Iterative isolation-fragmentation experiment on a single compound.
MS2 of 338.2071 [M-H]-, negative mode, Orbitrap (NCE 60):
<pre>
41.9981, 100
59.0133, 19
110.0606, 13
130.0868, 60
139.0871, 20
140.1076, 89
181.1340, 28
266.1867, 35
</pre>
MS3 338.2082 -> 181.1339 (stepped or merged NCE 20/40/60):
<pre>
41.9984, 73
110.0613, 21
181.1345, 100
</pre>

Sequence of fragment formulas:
C17H28N3O4- -(C7H11NO3)-> C10H17N2O-
{"formula": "C17H29N3O4", "smiles": "CC(C)N(CCC(=O)O)C(=O)C1CCCN(C(=O)N2CCCC2)C1"}
